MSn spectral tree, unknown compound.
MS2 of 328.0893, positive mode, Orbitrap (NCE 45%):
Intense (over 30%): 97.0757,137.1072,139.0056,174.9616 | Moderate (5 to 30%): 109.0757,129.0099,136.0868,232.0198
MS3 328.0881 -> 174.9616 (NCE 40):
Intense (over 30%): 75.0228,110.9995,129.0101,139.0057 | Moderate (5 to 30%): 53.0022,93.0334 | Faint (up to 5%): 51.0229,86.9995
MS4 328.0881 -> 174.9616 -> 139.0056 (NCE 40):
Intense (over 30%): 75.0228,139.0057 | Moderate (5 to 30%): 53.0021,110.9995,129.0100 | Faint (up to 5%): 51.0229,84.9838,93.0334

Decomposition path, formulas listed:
C14H19ClN3O2S+ -(C8H15N3)-> C6H4ClO2S+
ADDUCT	[M+H]+
FORMULA	C14H18ClN3O2S
SMILES	c1cc(Cl)ccc1S(=O)(=O)NC(C)Cn1nc(C)cc1C
